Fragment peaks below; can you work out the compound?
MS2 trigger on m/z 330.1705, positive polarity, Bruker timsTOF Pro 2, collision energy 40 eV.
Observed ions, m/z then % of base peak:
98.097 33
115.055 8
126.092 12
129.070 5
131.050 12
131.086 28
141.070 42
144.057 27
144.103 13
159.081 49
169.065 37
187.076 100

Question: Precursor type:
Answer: [M+H]+
Question: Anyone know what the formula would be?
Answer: C19H23NO4
Question: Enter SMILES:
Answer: c1cccc2c1OCCC21CC1C(=O)N1CC(C)C(C)(C(=O)O)C1
